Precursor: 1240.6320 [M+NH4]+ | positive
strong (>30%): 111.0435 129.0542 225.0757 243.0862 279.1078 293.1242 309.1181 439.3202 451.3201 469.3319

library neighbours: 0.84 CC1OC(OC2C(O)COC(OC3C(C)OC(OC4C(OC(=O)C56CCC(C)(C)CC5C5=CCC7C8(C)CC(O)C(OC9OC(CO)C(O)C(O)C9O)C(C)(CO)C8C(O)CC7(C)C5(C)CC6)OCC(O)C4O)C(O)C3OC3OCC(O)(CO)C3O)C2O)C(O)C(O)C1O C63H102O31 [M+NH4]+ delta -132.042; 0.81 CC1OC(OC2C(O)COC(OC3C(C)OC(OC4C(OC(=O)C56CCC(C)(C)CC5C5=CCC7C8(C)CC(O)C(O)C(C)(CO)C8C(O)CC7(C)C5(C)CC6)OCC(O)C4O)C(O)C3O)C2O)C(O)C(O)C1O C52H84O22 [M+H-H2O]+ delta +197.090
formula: C58H94O27
fragments: 279.1078 C11H19O8+, 243.0862 C11H15O6+, 111.0435 C6H7O2+
class: Terpene glycosides
np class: Terpenoids / Triterpenoids
name: Mi-saponin A
smiles: CC1OC(OC2C(O)COC(OC3C(C)OC(OC4C(OC(=O)C56CCC(C)(C)CC5C5=CCC7C8(C)CC(O)C(OC9OC(CO)C(O)C(O)C9O)C(C)(CO)C8C(O)CC7(C)C5(C)CC6)OCC(O)C4O)C(O)C3O)C2O)C(O)C(O)C1O
instrument: Orbitrap ID-X
collision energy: NCE 20
